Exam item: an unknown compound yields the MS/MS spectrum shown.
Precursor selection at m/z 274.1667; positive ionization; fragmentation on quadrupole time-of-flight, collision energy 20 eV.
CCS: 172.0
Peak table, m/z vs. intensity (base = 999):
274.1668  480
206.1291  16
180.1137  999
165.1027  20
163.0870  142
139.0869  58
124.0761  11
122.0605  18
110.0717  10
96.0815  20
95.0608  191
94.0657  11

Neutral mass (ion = [M+H]+): 274.1667 - 1.0073 = 273.1594 Da.
Even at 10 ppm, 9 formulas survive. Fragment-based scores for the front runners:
C6H21ClFN9 +0.6 ppm, 83%
C14H19N5O +1.7 ppm, 100%
C11H20FN5O2 -2.5 ppm, 89%
C12H24N3O2P -4.4 ppm, 89%
Best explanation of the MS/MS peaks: C14H19N5O (+1.7 ppm, RDBE 8).
Candidate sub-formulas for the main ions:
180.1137 C9H14N3O+, loss of C5H6N2
163.0870 C9H11N2O+, loss of C5H9N3
95.0608 C5H7N2+, loss of C9H13N3O
Candidate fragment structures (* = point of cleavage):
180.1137 *NC(=O)c1cnc(C)nc1C(C)C
163.0870 *C(=O)c1cnc(C)nc1C(C)C
95.0608 *C(C)c1cn[nH]c1
It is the C14H19N5O compound drawn as C(C)(NC(=O)c1cnc(C)nc1C(C)C)c1cn[nH]c1.
